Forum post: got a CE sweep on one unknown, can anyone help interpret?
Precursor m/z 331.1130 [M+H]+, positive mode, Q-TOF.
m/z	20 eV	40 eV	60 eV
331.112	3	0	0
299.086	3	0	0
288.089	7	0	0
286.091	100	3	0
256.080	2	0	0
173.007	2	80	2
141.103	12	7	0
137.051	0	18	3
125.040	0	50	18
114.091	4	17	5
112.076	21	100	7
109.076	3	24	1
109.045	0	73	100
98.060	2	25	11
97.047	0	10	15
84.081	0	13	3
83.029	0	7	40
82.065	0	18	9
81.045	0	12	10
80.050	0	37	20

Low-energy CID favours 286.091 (C13H17FNO3S+), whereas high-energy CID favours 109.045 (C7H6F+).
Annotate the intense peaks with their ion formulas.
286.091 C13H17FNO3S+, 173.007 C7H6FO2S+, 141.103 C7H13N2O+, 114.091 C6H12NO+, 112.076 C6H10NO+, 109.076 C6H9N2+, 109.045 C7H6F+, 98.060 C5H8NO+
Anyone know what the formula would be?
C14H19FN2O4S
Inferred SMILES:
COCC1(C(N)=O)CCCN1S(=O)(=O)c1ccc(C)cc1F
Name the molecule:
1-(2-fluoro-4-methylbenzenesulfonyl)-2-(methoxymethyl)pyrrolidine-2-carboxamide
